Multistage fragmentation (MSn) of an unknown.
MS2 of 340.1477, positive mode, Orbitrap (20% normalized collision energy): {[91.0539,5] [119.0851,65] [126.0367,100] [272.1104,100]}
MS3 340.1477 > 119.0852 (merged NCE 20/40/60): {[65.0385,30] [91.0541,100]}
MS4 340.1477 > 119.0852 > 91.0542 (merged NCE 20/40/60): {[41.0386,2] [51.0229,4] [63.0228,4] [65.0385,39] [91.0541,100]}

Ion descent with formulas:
C19H22N3OS+ -(C10H11N3OS)-> C9H11+ -(C2H4)-> C7H7+
Question: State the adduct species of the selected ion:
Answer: [M+H]+
Question: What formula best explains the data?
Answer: C19H21N3OS
Question: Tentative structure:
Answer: C(=O)(NCC(c1ccsc1)n1cccn1)C(CC)c1ccccc1
